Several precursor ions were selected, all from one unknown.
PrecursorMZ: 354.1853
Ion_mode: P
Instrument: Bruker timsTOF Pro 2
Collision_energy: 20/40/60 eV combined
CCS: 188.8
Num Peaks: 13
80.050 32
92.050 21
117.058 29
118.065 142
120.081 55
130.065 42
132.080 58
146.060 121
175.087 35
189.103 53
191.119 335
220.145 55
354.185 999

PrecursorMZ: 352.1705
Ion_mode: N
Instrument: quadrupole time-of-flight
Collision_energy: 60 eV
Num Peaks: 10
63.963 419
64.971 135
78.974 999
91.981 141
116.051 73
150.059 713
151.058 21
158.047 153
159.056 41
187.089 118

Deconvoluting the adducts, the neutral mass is 353.1780 from 354.1853 as [M+H]+, 353.1778 from 352.1705 as [M-H]-.
Chemical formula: C17H27N3O3S
Top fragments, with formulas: from the [M-H]- precursor, 158.047 C9H6N2O-; 150.059 C5H12NO2S-; 91.981 CH2NO2S-; 78.974 HNO2S-; 63.963 O2S-
Structure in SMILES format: CCN1C(=O)CC(CNS(=O)(=O)CC(C)(C)C)C1c1cccnc1
So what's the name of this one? N-{[(2R,3S)-1-ethyl-5-oxo-2-(pyridin-3-yl)pyrrolidin-3-yl]methyl}-2,2-dimethylpropane-1-sulfonamide
